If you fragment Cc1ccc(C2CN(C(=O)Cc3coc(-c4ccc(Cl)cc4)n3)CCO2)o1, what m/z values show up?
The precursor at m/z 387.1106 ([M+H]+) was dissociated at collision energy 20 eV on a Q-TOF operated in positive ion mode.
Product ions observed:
strong (>30%): 263.059 [C13H12ClN2O2+] 369.101 [C20H18ClN2O3+] 387.111 [C20H20ClN2O4+]
medium (5-30%): 150.092 [C9H12NO+] 168.102 [C9H14NO2+] 194.082 [C10H12NO3+] 220.017 [C11H7ClNO2+] 264.056
weak (<5%): 107.050 [C7H7O+] 108.081 [C7H10N+] 192.022 [C10H7ClNO+] 305.070 [C15H14ClN2O3+]
CCS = 194.6
